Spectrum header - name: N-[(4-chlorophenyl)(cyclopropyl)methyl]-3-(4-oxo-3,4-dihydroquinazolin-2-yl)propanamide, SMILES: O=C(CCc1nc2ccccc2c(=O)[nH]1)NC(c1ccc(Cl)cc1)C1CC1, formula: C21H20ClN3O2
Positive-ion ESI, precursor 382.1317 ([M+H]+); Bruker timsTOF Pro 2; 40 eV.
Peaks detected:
STRONG: 130.078 [C10H10+] 165.047 [C10H10Cl+] 129.070 [C10H9+] 201.067 [C11H9N2O2+] | MEDIUM: 125.016 [C7H6Cl+] 173.072 [C10H9N2O+] 128.062 [C10H8+] | WEAK: 115.055 [C9H7+] 127.054 [C10H7+]
CCS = 194.9
